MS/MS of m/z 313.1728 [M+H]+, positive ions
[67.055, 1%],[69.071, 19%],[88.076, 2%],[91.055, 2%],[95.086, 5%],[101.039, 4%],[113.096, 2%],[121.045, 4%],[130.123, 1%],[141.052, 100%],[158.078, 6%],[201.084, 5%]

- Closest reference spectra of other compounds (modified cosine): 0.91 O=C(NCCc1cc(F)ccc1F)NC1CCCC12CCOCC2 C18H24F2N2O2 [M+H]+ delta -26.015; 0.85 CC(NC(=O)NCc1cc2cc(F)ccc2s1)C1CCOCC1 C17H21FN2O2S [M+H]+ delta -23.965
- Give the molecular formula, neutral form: C16H22F2N2O2
- State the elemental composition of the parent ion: C16H23F2N2O2+
- Resolved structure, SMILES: CC1CC(NC(=O)NCCc2ccc(F)c(F)c2)CC(C)O1
- MS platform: Bruker timsTOF Pro 2
- Which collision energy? 40 eV
- CCS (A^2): 166.2
